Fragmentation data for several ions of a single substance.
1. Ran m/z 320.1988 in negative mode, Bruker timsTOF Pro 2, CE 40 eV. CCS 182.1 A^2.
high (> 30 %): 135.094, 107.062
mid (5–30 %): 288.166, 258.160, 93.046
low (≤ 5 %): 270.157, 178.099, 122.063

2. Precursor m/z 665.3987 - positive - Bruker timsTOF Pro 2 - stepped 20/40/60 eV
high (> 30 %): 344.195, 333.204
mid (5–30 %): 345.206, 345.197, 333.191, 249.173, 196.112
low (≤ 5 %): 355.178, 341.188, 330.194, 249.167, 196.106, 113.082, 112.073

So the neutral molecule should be 321.2061 from 320.1988 as [M-H]-, 321.2047 from 665.3987 as [2M+Na]+.
formula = C17H27N3O3
fragments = from the [2M+Na]+ precursor, 344.195 C17H27N3NaO3+; 112.073 C4H11NNaO+
smiles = O(C)C1(C(C)NC(=O)c2cnc(C)nc2C(C)C)CCOCC1
